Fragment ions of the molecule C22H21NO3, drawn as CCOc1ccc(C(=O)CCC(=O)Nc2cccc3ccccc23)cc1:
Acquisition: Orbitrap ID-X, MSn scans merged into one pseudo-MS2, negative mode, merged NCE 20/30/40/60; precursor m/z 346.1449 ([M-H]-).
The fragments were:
41.998:9 92.027:5 142.066:100 145.029:36 164.071:5 173.024:5 174.032:32 346.144:18
